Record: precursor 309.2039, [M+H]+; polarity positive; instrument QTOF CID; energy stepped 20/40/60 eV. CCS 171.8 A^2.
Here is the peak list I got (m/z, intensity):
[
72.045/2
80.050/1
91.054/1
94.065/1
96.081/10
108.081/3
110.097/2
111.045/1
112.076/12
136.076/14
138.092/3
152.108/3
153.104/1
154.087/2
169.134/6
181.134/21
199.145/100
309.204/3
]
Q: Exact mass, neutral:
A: 308.1961
Q: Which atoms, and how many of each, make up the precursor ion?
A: C14H25N6O2+
Q: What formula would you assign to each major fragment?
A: 199.145 C10H19N2O2+, 181.134 C10H17N2O+, 136.076 C8H10NO+, 112.076 C6H10NO+, 96.081 C6H10N+
Q: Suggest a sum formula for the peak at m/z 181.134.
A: C10H17N2O+
Q: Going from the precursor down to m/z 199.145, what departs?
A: C4H6N4
Q: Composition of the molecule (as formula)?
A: C14H24N6O2
Q: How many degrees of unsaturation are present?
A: 6
Q: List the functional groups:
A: amide, alcohol, tertiary amine, piperidine
Q: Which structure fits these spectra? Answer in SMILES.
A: CN(C)C(=O)CC1(O)CCCN(Cc2nnnn2C2CC2)C1
